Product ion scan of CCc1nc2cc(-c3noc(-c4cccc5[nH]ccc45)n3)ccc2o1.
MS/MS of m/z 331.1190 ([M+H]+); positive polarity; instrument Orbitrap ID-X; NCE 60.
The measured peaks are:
331.1191	6	C19H15N4O2+
189.0656	100
188.0816	23	C10H10N3O+
174.0421	11
173.0708	18
161.0341	2
146.0470	2
144.0555	27	C8H6N3+
144.0439	46	C9H6NO+
134.0597	25	C8H8NO+
134.0232	3
116.0491	4	C8H6N+
106.0283	3
